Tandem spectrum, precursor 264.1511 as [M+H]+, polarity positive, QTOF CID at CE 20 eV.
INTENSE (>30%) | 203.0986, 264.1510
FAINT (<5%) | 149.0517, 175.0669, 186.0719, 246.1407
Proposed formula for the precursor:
C14H19FN3O+
Annotated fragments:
203.0986 C12H12FN2+, 186.0719 C12H9FN+
Formula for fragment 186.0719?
C12H9FN+
The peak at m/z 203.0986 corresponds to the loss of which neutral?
C2H7NO
Candidate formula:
C14H18FN3O
Give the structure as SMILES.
N#Cc1cc(F)ccc1N1CCC(NCCO)CC1
